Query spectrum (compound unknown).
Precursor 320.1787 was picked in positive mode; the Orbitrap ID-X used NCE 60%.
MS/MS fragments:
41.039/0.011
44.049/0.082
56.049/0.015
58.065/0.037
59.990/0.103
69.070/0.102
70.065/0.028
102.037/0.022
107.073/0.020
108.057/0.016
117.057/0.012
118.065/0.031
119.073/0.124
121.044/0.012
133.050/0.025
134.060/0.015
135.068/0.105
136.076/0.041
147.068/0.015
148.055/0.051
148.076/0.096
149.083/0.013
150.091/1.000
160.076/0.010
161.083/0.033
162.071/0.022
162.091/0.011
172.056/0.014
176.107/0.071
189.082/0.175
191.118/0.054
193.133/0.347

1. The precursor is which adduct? [M+H]+
2. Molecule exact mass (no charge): 319.1718
3. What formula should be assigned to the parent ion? C17H26N3OS+
4. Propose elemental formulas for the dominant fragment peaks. 193.133 C11H17N2O+, 150.091 C9H12NO+, 135.068 C8H9NO+, 119.073 C8H9N+, 59.990 CH2NS+
5. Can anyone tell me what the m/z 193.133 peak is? C11H17N2O+
6. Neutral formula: C17H25N3OS
7. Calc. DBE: 7
8. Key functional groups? methoxy, aniline nitrogen, benzene ring, piperazine
9. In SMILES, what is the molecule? C1CCCC1NC(=S)N1CCN(c2cccc(OC)c2)CC1
